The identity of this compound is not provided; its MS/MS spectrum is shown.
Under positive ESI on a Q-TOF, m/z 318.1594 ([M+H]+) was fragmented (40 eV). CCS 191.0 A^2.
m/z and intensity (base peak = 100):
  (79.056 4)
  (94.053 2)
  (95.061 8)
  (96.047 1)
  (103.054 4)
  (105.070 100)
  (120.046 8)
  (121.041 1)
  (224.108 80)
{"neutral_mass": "317.1528", "precursor_ion": "C20H20N3O+", "formula": "C20H19N3O", "groups": "amide, aniline nitrogen, benzene ring, pyridine", "smiles": "Cc1ccccc1CNc1ccc(C(=O)Nc2cccnc2)cc1"}
